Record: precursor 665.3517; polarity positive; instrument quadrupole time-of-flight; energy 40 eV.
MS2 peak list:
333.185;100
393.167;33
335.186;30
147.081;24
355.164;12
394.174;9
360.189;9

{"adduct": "[2M+H]+", "formula": "C18H24N2O4", "fragments": "147.081 C10H11O+", "groups": "carboxylic acid, amide, lactam, benzene ring", "smiles": "CCCc1ccc(C(=O)NC2CCCCN(CC(=O)O)C2=O)cc1"}
